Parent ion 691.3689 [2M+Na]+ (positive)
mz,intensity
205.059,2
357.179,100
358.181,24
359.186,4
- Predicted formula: C18H26N2O4
- Precursor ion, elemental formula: C36H52N4NaO8+
- Best-matching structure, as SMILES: C1CCC12CN(C(=O)CCN1C(=O)CCC1=O)C2C1CCOCC1
- Instrument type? Bruker timsTOF Pro 2
- CE: 60 eV
- Collision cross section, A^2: 257.7
